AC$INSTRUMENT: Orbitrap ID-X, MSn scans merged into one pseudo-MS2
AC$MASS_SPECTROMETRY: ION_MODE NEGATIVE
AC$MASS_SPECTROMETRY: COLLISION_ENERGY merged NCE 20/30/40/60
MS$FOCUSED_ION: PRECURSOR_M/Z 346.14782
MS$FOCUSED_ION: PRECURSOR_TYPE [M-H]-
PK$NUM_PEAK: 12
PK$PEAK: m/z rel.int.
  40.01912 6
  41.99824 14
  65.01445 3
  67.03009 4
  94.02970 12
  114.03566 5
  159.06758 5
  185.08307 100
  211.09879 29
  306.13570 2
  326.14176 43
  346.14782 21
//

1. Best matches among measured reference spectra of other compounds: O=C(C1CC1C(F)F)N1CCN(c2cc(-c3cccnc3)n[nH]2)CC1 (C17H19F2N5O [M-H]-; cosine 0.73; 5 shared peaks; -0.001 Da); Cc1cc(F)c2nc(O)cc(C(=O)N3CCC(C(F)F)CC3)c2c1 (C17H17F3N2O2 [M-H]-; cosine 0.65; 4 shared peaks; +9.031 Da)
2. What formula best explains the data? C17H19F2N5O
3. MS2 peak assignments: 326.14176 C17H17FN5O-, 211.09879 C12H11N4-, 185.08307 C10H9N4-, 94.02970 C5H4NO-, 41.99824 CNO-
4. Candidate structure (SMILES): C=CCC(F)(F)C(=O)N1CCN(c2cc(-c3cccnc3)[nH]n2)CC1
